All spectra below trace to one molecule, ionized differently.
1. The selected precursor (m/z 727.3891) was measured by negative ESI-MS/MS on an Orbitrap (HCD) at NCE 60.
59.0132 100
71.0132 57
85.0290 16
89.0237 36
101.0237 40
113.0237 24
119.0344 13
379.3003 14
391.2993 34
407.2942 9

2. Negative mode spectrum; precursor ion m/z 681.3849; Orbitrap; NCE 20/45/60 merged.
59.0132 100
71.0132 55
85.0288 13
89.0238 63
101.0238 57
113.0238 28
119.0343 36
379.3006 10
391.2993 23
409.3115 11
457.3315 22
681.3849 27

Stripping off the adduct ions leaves 682.3909 from 727.3891 as [M+HCOO]-, 682.3922 from 681.3849 as [M-H]-.
1. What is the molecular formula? C36H58O12
2. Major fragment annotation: from the [M+HCOO]- precursor, 113.0237 C5H5O3-, 101.0237 C4H5O3-, 89.0237 C3H5O3-, 71.0132 C3H3O2-, 59.0132 C2H3O2-
3. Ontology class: Lipids and lipid-like molecules / Steroids and steroid derivatives
4. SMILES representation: CC1(C)CCC2(C(=O)O)C(O)CC3(C)C(=CCC4C5(C)CC(O)C(OC6OC(CO)C(O)C(O)C6O)C(CO)(CO)C5CCC43C)C2C1
